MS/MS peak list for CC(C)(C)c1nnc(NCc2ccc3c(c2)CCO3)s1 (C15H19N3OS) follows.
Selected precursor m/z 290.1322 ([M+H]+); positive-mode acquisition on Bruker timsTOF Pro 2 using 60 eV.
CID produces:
mz_array = { 77.040,79.055,103.055,105.071,115.055,133.065 };
intensity_array = { 26,23,25,37,5,100 };
CCS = 171.4
